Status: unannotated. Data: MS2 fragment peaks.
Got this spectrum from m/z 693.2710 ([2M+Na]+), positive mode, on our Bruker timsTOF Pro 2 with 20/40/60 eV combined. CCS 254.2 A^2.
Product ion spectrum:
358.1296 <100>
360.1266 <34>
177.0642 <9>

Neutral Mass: 335.1401
Precursor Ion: C34H44Cl2N6NaO4+
Fragments: 177.0642 C7H10N2NaO2+
Formula: C17H22ClN3O2
Rdbe: 8
Groups: lactam, urea, benzene ring, pyrrolidine, aryl chloride
Smiles: O=C1CCCN1CCNC(=O)N1CCCC1c1cccc(Cl)c1
Name: 2-(3-chlorophenyl)-N-[2-(2-oxopyrrolidin-1-yl)ethyl]pyrrolidine-1-carboxamide
